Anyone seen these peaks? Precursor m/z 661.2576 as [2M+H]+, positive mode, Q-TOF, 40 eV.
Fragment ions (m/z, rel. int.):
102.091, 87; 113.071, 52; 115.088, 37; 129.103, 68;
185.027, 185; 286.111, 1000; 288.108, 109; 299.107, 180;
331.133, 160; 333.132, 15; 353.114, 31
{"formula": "C14H22N2O5S", "smiles": "COCCN(C(C)C(N)=O)S(=O)(=O)c1ccc(OC)c(C)c1"}
